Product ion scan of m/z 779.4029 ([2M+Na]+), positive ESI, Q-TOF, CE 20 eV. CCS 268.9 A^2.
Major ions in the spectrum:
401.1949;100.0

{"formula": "C22H26N4O2", "precursor_ion": "C44H52N8NaO4+"}
